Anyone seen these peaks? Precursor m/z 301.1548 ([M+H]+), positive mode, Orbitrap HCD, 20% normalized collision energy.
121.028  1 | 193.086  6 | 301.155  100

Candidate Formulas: C8H22FN6O3P (+0.1 ppm), C17H20N2O3 (+0.4 ppm), C10H20N8OS (-1.8 ppm), C12H21ClN6O (+3.3 ppm); 16 CHNOPSFCl formulas within 5 ppm
Formula: C17H20N2O3
Rdbe: 9
Name: 4-(2-ethoxyethoxy)-N-(pyridin-3-ylmethyl)benzamide
Smiles: CCOCCOc1ccc(C(=O)NCc2cccnc2)cc1
